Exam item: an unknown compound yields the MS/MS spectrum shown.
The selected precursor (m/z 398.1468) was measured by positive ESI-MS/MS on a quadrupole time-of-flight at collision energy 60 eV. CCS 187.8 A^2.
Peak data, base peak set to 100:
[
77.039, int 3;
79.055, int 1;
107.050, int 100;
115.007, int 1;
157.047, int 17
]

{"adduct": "[M+H]+", "formula": "C17H21F2N5O2S", "name": "2-[(1-cyclopentyl-1H-1,2,3,4-tetrazol-5-yl)sulfanyl]-N-{[4-(difluoromethoxy)phenyl]methyl}-N-methylacetamide", "smiles": "CN(Cc1ccc(OC(F)F)cc1)C(=O)CSc1nnnn1C1CCCC1"}
